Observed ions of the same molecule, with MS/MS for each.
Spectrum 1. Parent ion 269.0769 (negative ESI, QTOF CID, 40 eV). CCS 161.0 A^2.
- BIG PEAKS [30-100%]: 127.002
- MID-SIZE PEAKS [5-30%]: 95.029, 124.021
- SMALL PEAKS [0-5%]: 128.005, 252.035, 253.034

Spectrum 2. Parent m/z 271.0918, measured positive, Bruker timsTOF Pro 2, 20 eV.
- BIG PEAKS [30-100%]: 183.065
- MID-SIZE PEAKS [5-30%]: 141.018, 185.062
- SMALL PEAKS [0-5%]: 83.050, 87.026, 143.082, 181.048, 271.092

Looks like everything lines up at 270.0842 from 269.0769 as [M-H]-; 270.0845 from 271.0918 as [M+H]+ neutral.
What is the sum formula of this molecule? C12H15FN2O2S. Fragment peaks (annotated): from the [M+H]+ precursor, 183.065 C10H12FS+, 141.018 C7H6FS+, 83.050 C5H7O+. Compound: {2-[(2-fluorophenyl)sulfanyl]-3-methylbutanoyl}urea. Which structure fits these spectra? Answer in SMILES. CC(C)C(Sc1ccccc1F)C(=O)NC(N)=O.
